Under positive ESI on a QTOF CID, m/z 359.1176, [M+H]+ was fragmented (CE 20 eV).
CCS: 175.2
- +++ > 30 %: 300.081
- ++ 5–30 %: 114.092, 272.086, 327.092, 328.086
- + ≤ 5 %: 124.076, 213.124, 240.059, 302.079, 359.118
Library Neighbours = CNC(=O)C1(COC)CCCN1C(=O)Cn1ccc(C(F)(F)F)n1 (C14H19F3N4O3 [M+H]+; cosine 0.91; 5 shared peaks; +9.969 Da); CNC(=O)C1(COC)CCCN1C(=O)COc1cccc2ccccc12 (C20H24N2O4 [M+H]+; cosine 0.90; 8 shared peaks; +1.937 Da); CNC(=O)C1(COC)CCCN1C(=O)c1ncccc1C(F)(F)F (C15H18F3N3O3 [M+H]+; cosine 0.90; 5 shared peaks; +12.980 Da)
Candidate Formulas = C16H20ClFN2O4 (+2.1 ppm), C23H19O2P (-5.4 ppm), C21H20ClFO2 (-9.1 ppm); 103 CHNOPSFCl formulas within 10 ppm
Formula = C16H20ClFN2O4
Precursor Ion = C16H21ClFN2O4+
Neutral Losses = CH4O (methanol) to 327.092, C3H5NO2 (a serine residue) to 272.086
Groups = amide; methoxy; benzene ring; pyrrolidine; aryl fluoride; aryl chloride
Smiles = CNC(=O)C1(COC)CCCN1C(=O)COc1ccc(Cl)c(F)c1
